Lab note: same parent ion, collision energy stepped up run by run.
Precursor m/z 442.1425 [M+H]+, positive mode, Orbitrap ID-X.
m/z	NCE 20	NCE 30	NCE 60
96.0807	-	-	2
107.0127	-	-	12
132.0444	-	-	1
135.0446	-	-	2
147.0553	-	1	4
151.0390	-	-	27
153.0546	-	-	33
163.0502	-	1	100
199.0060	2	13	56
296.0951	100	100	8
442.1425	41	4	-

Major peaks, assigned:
296.0951 C14H18NO4S+, 199.0060 C8H7O4S+, 107.0127 C6H3O2+
Neutral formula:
C22H23N3O5S
Output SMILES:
O=c1c2ccccc2ncn1CC1CCN(S(=O)(=O)c2ccc3c(c2)OCCO3)CC1
